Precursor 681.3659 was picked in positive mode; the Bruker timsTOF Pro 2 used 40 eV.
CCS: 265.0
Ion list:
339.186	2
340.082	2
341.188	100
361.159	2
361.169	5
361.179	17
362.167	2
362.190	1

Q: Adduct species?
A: [2M+H]+
Q: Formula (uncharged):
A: C20H24N2O3
Q: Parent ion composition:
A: C40H49N4O6+
Q: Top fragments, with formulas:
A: 341.188 C20H25N2O3+
